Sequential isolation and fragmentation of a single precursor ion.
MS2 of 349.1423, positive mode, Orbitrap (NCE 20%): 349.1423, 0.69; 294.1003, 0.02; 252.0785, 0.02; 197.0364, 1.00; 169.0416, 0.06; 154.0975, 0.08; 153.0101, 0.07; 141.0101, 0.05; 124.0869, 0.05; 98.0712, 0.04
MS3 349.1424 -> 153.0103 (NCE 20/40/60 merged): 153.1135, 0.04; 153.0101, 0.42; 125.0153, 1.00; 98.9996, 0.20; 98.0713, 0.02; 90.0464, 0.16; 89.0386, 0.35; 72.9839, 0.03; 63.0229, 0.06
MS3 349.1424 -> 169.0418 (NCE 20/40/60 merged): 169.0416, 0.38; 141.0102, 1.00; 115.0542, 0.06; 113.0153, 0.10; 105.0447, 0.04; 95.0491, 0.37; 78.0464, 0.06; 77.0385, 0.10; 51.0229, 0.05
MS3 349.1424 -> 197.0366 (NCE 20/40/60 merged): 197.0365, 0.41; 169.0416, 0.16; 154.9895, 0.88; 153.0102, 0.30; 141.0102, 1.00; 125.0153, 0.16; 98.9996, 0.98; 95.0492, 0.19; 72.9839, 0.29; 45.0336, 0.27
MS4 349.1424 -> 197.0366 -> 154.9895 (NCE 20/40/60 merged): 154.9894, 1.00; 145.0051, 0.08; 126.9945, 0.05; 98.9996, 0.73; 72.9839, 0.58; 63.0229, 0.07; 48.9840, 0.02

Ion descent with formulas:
C17H22ClN4O2+ -(C9H16N4O)-> C8H6ClO+
C17H22ClN4O2+ -(C8H12N4O)-> C9H10ClO+
C17H22ClN4O2+ -(C7H12N4)-> C10H10ClO2+ -(C3H6)-> C7H4ClO2+
Q: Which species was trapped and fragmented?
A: [M+H]+
Q: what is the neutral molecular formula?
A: C17H21ClN4O2
Q: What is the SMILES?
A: CCCOc1ccc(Cl)cc1C(=O)N1CC(n2nc(C)nc2C)C1
Q: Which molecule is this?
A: 1-[1-(5-chloro-2-propoxybenzoyl)azetidin-3-yl]-3,5-dimethyl-1H-1,2,4-triazole
